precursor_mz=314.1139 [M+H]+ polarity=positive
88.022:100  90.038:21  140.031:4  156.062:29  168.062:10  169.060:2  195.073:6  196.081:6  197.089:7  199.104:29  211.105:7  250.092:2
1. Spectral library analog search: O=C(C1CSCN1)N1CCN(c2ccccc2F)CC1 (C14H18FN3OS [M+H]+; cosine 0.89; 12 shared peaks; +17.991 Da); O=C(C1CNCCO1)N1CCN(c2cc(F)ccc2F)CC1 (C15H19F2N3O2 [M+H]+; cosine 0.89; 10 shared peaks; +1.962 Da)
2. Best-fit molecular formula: C14H17F2N3OS
3. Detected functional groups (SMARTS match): amide; secondary amine; aniline nitrogen; thioether; benzene ring; piperazine; aryl fluoride
4. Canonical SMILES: O=C(C1CSCN1)N1CCN(c2cc(F)ccc2F)CC1
5. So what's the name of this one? 1-(2,5-difluorophenyl)-4-(1,3-thiazolidine-4-carbonyl)piperazine
6. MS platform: Bruker timsTOF Pro 2
7. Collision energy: 40 eV
8. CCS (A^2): 175.9
